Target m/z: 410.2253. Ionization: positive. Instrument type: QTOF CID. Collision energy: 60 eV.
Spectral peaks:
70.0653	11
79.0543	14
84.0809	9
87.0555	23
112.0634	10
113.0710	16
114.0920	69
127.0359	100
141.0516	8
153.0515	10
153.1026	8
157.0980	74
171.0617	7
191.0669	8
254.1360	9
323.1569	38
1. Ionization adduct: [M+H]+
2. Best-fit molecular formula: C21H29F2N3O3
3. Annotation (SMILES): O=C(NCCN1CCOCC1)N1C2CCC1CC(O)(Cc1ccc(F)cc1F)C2
